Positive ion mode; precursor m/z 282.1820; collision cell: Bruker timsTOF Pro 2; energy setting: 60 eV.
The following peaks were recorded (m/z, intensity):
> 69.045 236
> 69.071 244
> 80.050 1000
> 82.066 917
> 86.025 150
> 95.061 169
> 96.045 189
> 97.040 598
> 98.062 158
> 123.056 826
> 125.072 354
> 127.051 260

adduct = [M+H]+
formula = C14H23N3O3
smiles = C1CCCC1N(C)C(=O)N1CCC2OCC(=O)NC2C1
